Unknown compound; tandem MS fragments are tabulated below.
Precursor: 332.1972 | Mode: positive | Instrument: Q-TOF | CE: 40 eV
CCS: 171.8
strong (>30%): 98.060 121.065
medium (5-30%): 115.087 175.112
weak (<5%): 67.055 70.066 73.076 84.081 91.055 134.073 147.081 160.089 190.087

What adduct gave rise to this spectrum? [M+H]+
Identify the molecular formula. C18H25N3O3
Which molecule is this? 3-{[1-(4-methoxyphenyl)cyclobutyl]methyl}-1-[(3S)-1-methyl-5-oxopyrrolidin-3-yl]urea
Compound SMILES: COc1ccc(C2(CNC(=O)NC3CC(=O)N(C)C3)CCC2)cc1
